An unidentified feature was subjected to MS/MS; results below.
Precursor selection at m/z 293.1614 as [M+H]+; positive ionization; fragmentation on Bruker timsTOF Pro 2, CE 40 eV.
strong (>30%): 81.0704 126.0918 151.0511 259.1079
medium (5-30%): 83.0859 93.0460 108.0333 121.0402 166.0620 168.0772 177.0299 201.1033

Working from [M+H]+: M = 293.1614 - 1.0073 = 292.1541 Da.
14 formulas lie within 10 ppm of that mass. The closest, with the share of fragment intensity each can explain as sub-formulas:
C14H20N4O3 +2.0 ppm, 82%
C12H22F2N4S +2.7 ppm, 65%
C9H21ClN8O +4.9 ppm, 76%
C8H21N8O2P +5.5 ppm, 67%
The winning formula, C14H20N4O3, shows a +2.0 ppm deviation and RDBE 7.
Observed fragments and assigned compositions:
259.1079 C14H15N2O3+, loss of H6N2
177.0299 C8H5N2O3+, loss of C6H16N2
168.0772 C7H10N3O2+, loss of C7H11NO
151.0511 C7H7N2O2+, loss of C7H14N2O
126.0918 C7H12NO+, loss of C7H9N3O2
83.0859 C6H11+, loss of C8H10N4O3
81.0704 C6H9+, loss of C8H12N4O3
Substructures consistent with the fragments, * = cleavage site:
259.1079 *C(=O)c1cc(NC(=O)C2CCCC(*)C2)cnc1OC
177.0299 *C(=O)Nc1cnc(OC)c(C(*)=O)c1
168.0772 *Nc1cnc(OC)c(C(N)=O)c1
151.0511 *c1cnc(OC)c(C(N)=O)c1
Match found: C14H20N4O3 / COc1ncc(NC(=O)C2CCCC(N)C2)cc1C(N)=O
Closely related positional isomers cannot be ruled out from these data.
